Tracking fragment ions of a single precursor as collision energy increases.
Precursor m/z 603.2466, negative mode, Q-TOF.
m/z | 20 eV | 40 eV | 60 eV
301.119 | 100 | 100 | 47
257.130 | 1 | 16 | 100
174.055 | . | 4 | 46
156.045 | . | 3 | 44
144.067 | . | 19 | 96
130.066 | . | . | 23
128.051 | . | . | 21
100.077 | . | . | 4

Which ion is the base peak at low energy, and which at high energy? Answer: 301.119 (C16H17N2O4-) and 257.130 (C15H17N2O2-), respectively.
Question: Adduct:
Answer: [2M-H]-
Question: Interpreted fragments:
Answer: 301.119 C16H17N2O4-, 257.130 C15H17N2O2-, 156.045 C10H6NO-, 144.067 C6H10NO3-, 130.066 C9H8N-, 128.051 C9H6N-
Question: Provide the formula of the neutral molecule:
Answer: C16H18N2O4
Question: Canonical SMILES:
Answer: O=C(O)CC1CN(C(=O)Cc2c[nH]c3ccccc23)CCO1
